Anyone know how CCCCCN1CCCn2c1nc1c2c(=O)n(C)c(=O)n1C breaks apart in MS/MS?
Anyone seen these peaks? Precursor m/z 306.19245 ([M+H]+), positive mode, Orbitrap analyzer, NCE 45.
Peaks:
major, above 30% of base peak | 221.17628, 249.17117, 306.19270 [C15H24N5O2+]
moderate, 5-30% | 137.08219 [C6H9N4+], 222.09883 [C9H12N5O2+], 234.14765, 235.10644 [C10H13N5O2+]
minor, below 5% | 208.08303 [C8H10N5O2+]
